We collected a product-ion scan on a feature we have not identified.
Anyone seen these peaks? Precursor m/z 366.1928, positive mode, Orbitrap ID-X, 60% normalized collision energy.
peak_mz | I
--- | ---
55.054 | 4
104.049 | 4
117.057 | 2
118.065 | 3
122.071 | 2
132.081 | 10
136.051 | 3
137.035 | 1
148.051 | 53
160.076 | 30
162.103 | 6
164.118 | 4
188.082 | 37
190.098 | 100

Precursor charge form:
[M+H]+
Exact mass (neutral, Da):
365.1852
Proposed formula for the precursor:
C20H24N5O2+
Assign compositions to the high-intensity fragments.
190.098 C10H12N3O+; 188.082 C10H10N3O+; 164.118 C9H14N3+; 162.103 C9H12N3+; 160.076 C10H10NO+; 148.051 C7H6N3O+; 132.081 C9H10N+; 104.049 C7H6N+
Fragment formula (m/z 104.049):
C7H6N+
What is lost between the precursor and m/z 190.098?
C10H12N2O
What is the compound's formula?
C20H23N5O2
What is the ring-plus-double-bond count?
12
What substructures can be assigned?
lactam; urea; benzene ring; pyridine; pyrrolidine
Compound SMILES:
O=C(Nc1ccc(N2CCCC2)nc1)NC1CC(=O)N(c2ccccc2)C1
